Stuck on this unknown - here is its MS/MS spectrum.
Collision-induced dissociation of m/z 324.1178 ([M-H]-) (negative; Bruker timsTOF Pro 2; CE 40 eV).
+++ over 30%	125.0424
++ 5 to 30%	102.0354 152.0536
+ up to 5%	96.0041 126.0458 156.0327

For [M-H]- the neutral molecule weighs 324.1178 + 1.0073 = 325.1251.
Only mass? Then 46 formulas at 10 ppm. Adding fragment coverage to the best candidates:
C18H19N3OS +0.6 ppm, 100%
C8H17F2N9OS +1.8 ppm, 100%
C15H17F2N3O3 +3.9 ppm, 100%
C13H19F4N3S +4.6 ppm, 100%
C11H16FN9S +5.3 ppm, 100%
Fragments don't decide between C18H19N3OS and C15H17F2N3O3 here. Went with C18H19N3OS (+0.6 ppm, RDBE 11).
Candidate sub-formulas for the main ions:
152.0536 C8H10NS-, loss of C10H8N2O
102.0354 C7H4N-, loss of C11H14N2OS
96.0041 C5H4S-, loss of C13H14N3O
Fragmentation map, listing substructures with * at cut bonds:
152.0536 *c1scnc1C1CCCC1
102.0354 *c1ccc(C#N)cc1
Compound: CC(NC(=O)c1scnc1C1CCCC1)c1ccc(C#N)cc1; Formula: C18H19N3OS
